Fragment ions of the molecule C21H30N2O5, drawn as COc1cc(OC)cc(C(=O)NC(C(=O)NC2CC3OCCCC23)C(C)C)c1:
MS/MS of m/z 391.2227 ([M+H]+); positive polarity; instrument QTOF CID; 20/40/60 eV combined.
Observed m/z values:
(107.049, 6)
(111.081, 9)
(122.036, 17)
(128.107, 44)
(137.060, 26)
(165.055, 100)
(236.129, 28)
(264.124, 26)
